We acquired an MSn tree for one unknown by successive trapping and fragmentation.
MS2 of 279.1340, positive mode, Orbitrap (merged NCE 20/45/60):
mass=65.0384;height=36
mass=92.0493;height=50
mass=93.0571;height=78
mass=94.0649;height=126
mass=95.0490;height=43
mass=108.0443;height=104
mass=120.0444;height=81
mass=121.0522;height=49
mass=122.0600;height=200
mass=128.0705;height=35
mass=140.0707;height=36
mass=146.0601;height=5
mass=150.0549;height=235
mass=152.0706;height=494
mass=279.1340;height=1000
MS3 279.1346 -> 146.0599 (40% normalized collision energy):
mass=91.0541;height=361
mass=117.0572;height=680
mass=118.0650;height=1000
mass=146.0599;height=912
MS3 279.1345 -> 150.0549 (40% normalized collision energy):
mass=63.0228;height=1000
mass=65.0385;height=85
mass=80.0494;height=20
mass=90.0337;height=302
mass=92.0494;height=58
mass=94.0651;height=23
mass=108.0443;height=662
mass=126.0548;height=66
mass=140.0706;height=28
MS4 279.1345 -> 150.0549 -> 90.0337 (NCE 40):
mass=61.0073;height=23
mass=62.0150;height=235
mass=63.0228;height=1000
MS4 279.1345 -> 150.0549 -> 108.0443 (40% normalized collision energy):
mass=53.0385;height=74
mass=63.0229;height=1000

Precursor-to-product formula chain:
C14H19N2O4+ -(C5H11NO3)-> C9H8NO+
C14H19N2O4+ -(C6H11NO2)-> C8H8NO2+ -(C2H4O2)-> C6H4N+
C14H19N2O4+ -(C6H11NO2)-> C8H8NO2+ -(C2H2O)-> C6H6NO+
Adduct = [M+H]+
Formula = C14H18N2O4
Smiles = COCc1cncc(C(=O)N2CCCC(C(=O)O)C2)c1
